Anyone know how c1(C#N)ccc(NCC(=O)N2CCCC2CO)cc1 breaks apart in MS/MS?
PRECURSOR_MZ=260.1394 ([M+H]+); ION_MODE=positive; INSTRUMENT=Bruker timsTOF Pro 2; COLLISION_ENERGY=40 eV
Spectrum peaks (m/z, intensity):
+++, over 30%:
131.061 [C8H7N2+]
++, 5 to 30%:
84.082 [C5H10N+]; 102.035 [C7H4N+]; 102.092 [C5H12NO+]; 104.050 [C7H6N+]
